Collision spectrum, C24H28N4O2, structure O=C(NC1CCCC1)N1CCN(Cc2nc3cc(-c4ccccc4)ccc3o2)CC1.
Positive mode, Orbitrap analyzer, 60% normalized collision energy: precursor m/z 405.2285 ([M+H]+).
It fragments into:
44.0494[3](C2H6N+) 56.0494[11](C3H6N+) 70.0649[13](C4H8N+) 84.0680[2](C4H8N2+) 99.0914[100](C5H11N2+) 208.0761[2](C14H10NO+)
